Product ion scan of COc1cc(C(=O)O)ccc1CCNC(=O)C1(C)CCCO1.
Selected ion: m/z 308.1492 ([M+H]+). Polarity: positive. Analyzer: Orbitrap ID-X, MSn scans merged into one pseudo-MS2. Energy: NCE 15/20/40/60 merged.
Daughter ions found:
(43.0177, 39)(C2H3O+) (51.0229, 2)(C4H3+) (77.0385, 3)(C6H5+) (79.0541, 13)(C6H7+) (85.0645, 100)(C5H9O+) (95.0490, 9)(C6H7O+) (103.0541, 13)(C8H7+) (105.0697, 21)(C8H9+) (131.0490, 3)(C9H7O+) (133.0647, 2)(C9H9O+) (135.0803, 3)(C9H11O+) (161.0596, 5)(C10H9O2+) (179.0702, 54)(C10H11O3+) (196.0967, 23)(C10H14NO3+) (308.1493, 41)(C16H22NO5+).
